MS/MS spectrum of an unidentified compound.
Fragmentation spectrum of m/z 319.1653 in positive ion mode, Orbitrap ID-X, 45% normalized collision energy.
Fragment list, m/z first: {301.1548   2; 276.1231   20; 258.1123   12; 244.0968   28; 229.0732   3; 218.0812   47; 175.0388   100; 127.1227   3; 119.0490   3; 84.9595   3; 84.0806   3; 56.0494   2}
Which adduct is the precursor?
[M+H]+
Report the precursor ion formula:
C17H23N2O4+
Which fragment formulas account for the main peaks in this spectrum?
244.0968 C14H14NO3+; 218.0812 C12H12NO3+; 175.0388 C10H7O3+
Which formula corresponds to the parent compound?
C17H22N2O4
Groups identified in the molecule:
amide, alcohol, methoxy, tertiary amine, benzene ring, piperazine, furan
Proposed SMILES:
COc1cccc2cc(C(=O)N3CCN(CC(C)O)CC3)oc12
